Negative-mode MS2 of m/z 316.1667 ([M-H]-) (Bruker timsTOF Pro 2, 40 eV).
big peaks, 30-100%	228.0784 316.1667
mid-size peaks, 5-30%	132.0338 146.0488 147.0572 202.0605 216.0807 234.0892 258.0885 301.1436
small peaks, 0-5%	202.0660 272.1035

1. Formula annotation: C17H23N3O3
2. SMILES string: CC(C)CC1COCCN1C(=O)c1ccc2c(c1)[nH]c(=O)n2C
